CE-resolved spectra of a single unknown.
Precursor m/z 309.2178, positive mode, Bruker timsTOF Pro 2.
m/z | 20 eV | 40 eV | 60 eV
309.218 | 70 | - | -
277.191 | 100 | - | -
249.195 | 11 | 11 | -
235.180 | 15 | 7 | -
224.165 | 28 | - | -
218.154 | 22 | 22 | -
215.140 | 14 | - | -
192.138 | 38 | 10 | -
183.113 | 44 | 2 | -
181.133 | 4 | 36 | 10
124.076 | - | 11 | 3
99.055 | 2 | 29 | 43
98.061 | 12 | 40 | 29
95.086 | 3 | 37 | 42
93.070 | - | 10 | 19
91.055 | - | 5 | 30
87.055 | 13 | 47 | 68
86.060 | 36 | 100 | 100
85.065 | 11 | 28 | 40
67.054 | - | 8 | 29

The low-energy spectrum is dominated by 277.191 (C16H25N2O2+), the high-energy spectrum by 86.060 (C4H8NO+).
Question: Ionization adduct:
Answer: [M+H]+
Question: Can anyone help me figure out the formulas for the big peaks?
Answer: 277.191 C16H25N2O2+, 249.195 C15H25N2O+, 235.180 C14H23N2O+, 224.165 C13H22NO2+, 218.154 C14H20NO+, 215.140 C10H19N2O3+, 192.138 C12H18NO+, 183.113 C9H15N2O2+
Question: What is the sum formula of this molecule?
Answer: C17H28N2O3
Question: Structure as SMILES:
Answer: COC(C(=O)N1CCN(C(C)=O)C2(CCCCC2)C1)C1CC1
